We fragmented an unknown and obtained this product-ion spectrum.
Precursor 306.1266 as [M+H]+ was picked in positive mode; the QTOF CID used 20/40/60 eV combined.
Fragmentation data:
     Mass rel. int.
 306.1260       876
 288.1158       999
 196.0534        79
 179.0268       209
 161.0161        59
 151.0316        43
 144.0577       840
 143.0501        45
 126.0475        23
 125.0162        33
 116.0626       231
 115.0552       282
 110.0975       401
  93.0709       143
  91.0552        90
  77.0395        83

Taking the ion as [M+H]+, the neutral mass is 306.1266 - 1.0073 = 305.1193 Da.
41 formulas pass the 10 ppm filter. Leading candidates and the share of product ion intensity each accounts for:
C15H19N3O2S -1.6 ppm, 100%
C17H20ClNO2 +3.5 ppm, 100%
C16H20NO3P +4.1 ppm, 100%
C15H16FN3O3 +5.7 ppm, 100%
In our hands C17H20ClNO2 and C15H19N3O2S covered the product ions equally; we went with C17H20ClNO2 (+3.5 ppm, RDBE 8).
Main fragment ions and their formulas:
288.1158 C17H19ClNO+, loss of water (H2O)
179.0268 C10H8ClO+, loss of C7H13NO
116.0626 C9H8+, loss of C8H13ClNO2
115.0552 C9H7+, loss of C8H14ClNO2
110.0975 C7H12N+, loss of C10H9ClO2
Which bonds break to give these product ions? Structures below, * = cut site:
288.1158 *C1CCC2CCN(C(=O)C3CC3c3cccc(Cl)c3)C12
179.0268 *C(=O)C1CC1c1cccc(Cl)c1
116.0626 *c1cccc(C2CC2*)c1
115.0552 *c1cccc(C2CC2*)c1
Answer: C17H20ClNO2, C1CN(C(=O)C2CC2c2cccc(Cl)c2)C2C(O)CCC12
Stereochemistry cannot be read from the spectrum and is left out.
